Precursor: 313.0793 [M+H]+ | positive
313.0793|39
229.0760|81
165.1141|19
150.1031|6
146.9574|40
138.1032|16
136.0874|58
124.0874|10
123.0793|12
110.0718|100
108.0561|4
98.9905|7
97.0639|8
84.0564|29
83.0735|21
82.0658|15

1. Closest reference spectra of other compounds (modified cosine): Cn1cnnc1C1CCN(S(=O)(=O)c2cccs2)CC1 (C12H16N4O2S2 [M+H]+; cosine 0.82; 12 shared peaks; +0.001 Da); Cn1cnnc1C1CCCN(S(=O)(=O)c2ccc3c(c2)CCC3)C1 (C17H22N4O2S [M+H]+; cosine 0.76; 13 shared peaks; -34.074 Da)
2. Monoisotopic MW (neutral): 312.0715
3. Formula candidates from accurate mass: C13H22Cl2O2S (+0.9 ppm), C19H14ClFO (+1.0 ppm), C12H16N4O2S2 (+1.8 ppm), C8H12F3N6O2P (+2.8 ppm), C12H16F3O4P (-5.8 ppm); 72 CHNOPSFCl formulas within 10 ppm
4. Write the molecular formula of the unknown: C12H16N4O2S2
5. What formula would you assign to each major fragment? 229.0760 C8H13N4O2S+, 165.1141 C8H13N4+, 146.9574 C4H3O2S2+, 138.1032 C7H12N3+, 136.0874 C7H10N3+, 110.0718 C5H8N3+, 84.0564 C3H6N3+, 83.0735 C5H9N+
6. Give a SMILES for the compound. Cn1cnnc1C1CCCN(S(=O)(=O)c2cccs2)C1
7. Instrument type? Bruker timsTOF Pro 2
8. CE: 40 eV
9. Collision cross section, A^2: 163.4
